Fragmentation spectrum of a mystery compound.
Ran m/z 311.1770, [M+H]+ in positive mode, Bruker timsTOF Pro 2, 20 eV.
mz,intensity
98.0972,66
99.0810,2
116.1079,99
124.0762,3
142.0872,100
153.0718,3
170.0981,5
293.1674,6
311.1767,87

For [M+H]+ the neutral molecule weighs 311.1770 - 1.0073 = 310.1697.
25 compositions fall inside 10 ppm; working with C16H23FN2O3 (+1.5 ppm; RDBE 6).
Fragment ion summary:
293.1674 C16H22FN2O2+, loss of water (H2O)
170.0981 C9H13FNO+, loss of C7H11NO2
142.0872 C7H12NO2+, loss of C9H12FNO
116.1079 C6H14NO+, loss of C10H10FNO2
98.0972 C6H12N+, loss of C10H12FNO3
Verdict: COc1cc(CCNC(=O)N2CCC(C(C)O)C2)ccc1F (formula C16H23FN2O3).
